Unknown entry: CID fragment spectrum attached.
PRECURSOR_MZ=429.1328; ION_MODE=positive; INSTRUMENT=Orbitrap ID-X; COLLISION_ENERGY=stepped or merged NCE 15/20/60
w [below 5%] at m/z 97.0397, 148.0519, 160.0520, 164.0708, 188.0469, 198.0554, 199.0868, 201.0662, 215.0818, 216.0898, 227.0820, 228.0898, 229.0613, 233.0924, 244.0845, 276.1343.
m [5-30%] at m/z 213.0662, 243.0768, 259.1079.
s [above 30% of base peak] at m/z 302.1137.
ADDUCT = [M+H]+
FORMULA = C21H21ClN4O4
GROUPS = methoxy; urea; benzene ring; aryl chloride
SMILES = COc1ccc(-c2ccc(=O)n(CCNC(=O)Nc3ccccc3Cl)n2)cc1OC
